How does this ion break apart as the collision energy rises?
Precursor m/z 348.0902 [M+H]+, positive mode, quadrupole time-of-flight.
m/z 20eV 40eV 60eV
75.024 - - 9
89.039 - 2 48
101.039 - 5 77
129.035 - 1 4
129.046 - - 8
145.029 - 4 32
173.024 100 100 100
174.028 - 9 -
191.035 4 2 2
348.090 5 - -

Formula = C17H17NO5S
Smiles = O=C(c1cc2ccccc2oc1=O)N(C1CC1)C1CCS(=O)(=O)C1
Name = N-cyclopropyl-N-(1,1-dioxo-1lambda6-thiolan-3-yl)-2-oxo-2H-chromene-3-carboxamide
